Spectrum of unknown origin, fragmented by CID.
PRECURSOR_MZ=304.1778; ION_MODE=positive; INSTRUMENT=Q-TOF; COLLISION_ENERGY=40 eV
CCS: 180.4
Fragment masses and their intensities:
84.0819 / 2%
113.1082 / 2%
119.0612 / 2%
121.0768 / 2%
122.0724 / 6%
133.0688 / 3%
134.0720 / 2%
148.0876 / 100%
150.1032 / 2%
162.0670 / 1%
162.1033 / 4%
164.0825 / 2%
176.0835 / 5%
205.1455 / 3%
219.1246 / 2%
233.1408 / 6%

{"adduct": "[M+H]+", "formula": "C15H21N5O2", "name": "4-{[3-(1,5-dimethyl-1H-pyrazol-4-yl)-1,2-oxazol-5-yl]methyl}-3-methyl-1,4-diazepan-2-one", "smiles": "Cc1c(-c2cc(CN3CCCNC(=O)C3C)on2)cnn1C"}
